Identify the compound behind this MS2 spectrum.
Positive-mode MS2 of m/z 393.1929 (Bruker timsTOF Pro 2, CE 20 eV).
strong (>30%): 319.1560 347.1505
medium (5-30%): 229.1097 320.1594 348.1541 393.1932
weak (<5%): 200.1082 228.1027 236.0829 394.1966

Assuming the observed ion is [M+H]+, M is 393.1929 - 1.0073 = 392.1856 Da.
Exam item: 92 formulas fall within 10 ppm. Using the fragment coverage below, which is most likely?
C13H26FN8O3P +1.7 ppm, 97%
C22H24N4O3 +2.0 ppm, 98%
C18H29FO8 +2.5 ppm, 92%
C12H22F2N10O3 +3.0 ppm, 97%
C17H25ClN8O +4.2 ppm, 94%
Rather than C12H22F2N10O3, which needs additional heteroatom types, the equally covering C22H24N4O3 is selected (+2.0 ppm, RDBE 13).
Fragment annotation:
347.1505 C20H19N4O2+, loss of ethanol (C2H6O)
319.1560 C19H19N4O+, loss of C3H6O2 (methyl acetate or propionic acid)
229.1097 C12H13N4O+, loss of C10H12O2
Annotated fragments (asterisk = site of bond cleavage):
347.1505 *C(C(=O)N1CCC(c2nc(-c3ccccn3)no2)CC1)c1ccccc1
229.1097 *N1CCC(c2nc(-c3ccccn3)no2)CC1
Pretty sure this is CCOC(C(=O)N1CCC(c2nc(-c3ccccn3)no2)CC1)c1ccccc1 - formula checks out as C22H24N4O3.
